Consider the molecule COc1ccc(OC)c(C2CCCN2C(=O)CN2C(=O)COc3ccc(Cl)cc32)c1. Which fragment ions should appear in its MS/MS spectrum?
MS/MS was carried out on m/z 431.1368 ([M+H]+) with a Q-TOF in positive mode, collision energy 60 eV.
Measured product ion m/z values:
77.040 39 "C6H5+"
91.055 32 "C7H7+"
111.001 55 "C6H4Cl+"
113.016 88 "C6H6Cl+"
121.066 107 "C8H9O+"
137.061 43 "C8H9O2+"
140.027 38 "C7H7ClN+"
141.011 436 "C7H6ClO+"
145.066 37 "C10H9O+"
159.081 32 "C11H11O+"
160.089 80
161.061 76 "C10H9O2+"
168.022 999 "C8H7ClNO+"
176.084 82
191.108 130 "C12H15O2+"
196.017 67 "C9H7ClNO2+"
CCS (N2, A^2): 192.0
